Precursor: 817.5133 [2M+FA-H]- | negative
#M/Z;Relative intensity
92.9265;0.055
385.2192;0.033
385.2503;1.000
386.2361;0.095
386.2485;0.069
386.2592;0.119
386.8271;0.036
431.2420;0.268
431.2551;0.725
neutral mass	386.2569
formula	C23H34N2O3
fragments	385.2503 C23H33N2O3-
instrument	Bruker timsTOF Pro 2
collision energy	40 eV
ccs	288.4
